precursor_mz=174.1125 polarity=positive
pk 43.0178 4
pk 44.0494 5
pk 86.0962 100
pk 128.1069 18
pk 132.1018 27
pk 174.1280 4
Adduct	[M+H]+
Formula	C8H15NO3
Precursor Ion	C8H16NO3+
Neutral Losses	C2H2O (ketene) to 132.1018; CH2O2 (formic acid (or H2O + CO)) to 128.1069
Np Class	Amino acids and Peptides > Small peptides > Dipeptides
Smiles	CC(=O)NC(CC(C)C)C(=O)O
Name	N-Acetyl-L-leucine
Reported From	Phaseolus vulgaris, Mus musculus
Instrument	Orbitrap ID-X
Collision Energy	merged NCE 20/60
